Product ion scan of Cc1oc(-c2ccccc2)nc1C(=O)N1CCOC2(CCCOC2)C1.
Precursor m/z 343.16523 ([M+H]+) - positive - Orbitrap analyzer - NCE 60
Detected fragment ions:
97.06435 100 C6H9O+
116.04903 96 C8H6N+
204.06497 57 C11H10NO3+
69.06948 31 C5H9+
144.04384 30 C9H6NO+
43.01763 25 C2H3O+
79.05386 23 C6H7+
158.05951 14 C10H8NO+
176.06969 12
